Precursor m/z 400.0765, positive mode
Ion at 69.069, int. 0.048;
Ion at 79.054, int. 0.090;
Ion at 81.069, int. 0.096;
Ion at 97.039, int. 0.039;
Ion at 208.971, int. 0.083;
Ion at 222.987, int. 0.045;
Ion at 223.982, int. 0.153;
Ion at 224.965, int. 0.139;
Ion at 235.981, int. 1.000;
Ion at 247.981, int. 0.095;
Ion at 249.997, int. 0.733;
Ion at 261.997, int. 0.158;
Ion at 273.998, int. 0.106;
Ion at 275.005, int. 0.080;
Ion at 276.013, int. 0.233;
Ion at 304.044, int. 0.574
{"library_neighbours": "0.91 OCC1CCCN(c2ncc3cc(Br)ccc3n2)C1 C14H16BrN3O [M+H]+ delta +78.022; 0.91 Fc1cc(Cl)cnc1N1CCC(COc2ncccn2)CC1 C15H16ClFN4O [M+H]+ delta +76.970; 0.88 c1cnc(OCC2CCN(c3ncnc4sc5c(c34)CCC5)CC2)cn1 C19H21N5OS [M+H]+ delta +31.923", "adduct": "[M+H]+", "formula": "C18H18BrN5O", "fragments": "304.044 C14H15BrN3+, 249.997 C10H9BrN3+, 235.981 C9H7BrN3+", "smiles": "Brc1ccc2nc(N3CCC(COc4cnccn4)CC3)ncc2c1", "instrument": "Orbitrap ID-X", "collision_energy": "NCE 60%"}
